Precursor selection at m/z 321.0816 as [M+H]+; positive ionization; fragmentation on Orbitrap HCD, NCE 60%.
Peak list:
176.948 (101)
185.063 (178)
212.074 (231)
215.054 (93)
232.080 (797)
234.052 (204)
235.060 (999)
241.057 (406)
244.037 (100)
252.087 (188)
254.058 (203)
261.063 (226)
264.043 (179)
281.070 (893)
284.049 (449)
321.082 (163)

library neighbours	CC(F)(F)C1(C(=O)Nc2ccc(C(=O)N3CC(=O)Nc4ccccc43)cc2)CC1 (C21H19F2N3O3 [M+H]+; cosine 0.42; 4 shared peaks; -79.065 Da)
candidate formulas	C13H15ClF2N2O3 (+1.2 ppm), C14H10F6N2 (-1.5 ppm), C16H17ClN2OS (-2.2 ppm), C10H16ClF3N2O4 (-2.3 ppm), C17H12N4OS (+3.6 ppm); 38 CHNOPSFCl formulas within 5 ppm
formula	C14H10F6N2
fragments	284.049 C14H7F5N+, 281.070 C14H9F4N2+, 235.060 C13H8F3N+, 232.080 C13H10F2N2+, 212.074 C13H9FN2+
name	2,2'-Bis(trifluoromethyl)benzidine
smiles	Nc1ccc(-c2ccc(N)cc2C(F)(F)F)c(C(F)(F)F)c1
